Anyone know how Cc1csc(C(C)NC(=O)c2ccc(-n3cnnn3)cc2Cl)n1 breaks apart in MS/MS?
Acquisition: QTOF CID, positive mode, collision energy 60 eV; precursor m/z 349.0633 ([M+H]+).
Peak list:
72.985 / 39, 73.010 / 54, 88.019 / 26,
96.985 / 118, 116.037 / 24, 123.995 / 999 [C6H3ClN+],
126.038 / 284 [C6H8NS+], 151.005 / 96, 179.002 / 270
Ion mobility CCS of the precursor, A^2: 254.1
